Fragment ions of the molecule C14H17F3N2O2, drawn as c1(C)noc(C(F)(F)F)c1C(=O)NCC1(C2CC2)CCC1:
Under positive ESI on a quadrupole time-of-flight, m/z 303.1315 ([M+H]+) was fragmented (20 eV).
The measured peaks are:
strong (>30%): 109.1020 [C8H13+] 195.0386 [C6H6F3N2O2+]
medium (5-30%): 178.0122 [C6H3F3NO2+] 207.0384 [C7H6F3N2O2+] 303.1328 [C14H18F3N2O2+]
weak (<5%): 81.0710 [C6H9+] 175.0323 [C6H5F2N2O2+]
